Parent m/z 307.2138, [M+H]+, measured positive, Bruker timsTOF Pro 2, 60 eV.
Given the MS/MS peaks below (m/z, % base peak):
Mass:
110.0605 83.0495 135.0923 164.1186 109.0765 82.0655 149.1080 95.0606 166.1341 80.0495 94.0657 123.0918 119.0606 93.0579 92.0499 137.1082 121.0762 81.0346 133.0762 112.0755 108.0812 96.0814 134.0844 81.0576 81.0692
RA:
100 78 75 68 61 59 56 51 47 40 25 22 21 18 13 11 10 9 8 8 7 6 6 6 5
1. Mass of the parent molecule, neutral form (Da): 306.2056
2. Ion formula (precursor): C16H27N4O2+
3. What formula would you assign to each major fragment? 135.0923 C8H11N2+, 110.0605 C6H8NO+, 83.0495 C5H7O+
4. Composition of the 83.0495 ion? C5H7O+
5. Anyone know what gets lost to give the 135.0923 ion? C8H16N2O2
6. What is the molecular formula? C16H26N4O2
7. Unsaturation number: 6
8. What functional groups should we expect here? amide, methoxy, secondary amine, piperidine, pyrrolidine, pyrazole
9. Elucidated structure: COCC1(C(=O)N2CCC(c3cc(C)n[nH]3)CC2)CCNC1
